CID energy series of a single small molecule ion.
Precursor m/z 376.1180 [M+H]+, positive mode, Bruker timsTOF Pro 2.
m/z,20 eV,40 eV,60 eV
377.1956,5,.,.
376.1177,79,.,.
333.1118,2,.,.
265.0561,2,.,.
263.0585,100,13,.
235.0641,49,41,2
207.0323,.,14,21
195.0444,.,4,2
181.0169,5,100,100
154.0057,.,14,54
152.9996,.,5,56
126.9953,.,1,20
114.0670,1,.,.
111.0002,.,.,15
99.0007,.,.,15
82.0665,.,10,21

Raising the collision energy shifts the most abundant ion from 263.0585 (C13H12ClN2O2+) to 181.0169 (C8H6ClN2O+).
FRAGMENTS: 263.0585 C13H12ClN2O2+; 235.0641 C12H12ClN2O+; 207.0323 C10H8ClN2O+; 181.0169 C8H6ClN2O+; 154.0057 C7H5ClNO+; 82.0665 C5H8N+
FORMULA: C17H18ClN5O3
SMILES: c1(N2CCC(C(=O)NC(C)c3ncon3)CC2)noc2ccc(Cl)cc12
